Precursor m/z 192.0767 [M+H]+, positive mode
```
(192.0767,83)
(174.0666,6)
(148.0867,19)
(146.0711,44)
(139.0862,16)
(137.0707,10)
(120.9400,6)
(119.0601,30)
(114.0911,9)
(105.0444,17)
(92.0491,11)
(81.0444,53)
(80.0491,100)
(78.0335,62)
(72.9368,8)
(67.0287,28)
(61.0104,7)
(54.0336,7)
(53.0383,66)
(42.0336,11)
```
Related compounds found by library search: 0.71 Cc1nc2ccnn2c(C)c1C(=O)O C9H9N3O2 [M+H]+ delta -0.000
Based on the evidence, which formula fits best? C9H9N3O2
Putative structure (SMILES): Cc1cc(C)n2nc(C(=O)O)cc2n1
Instrument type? Orbitrap ID-X
CE: NCE 45
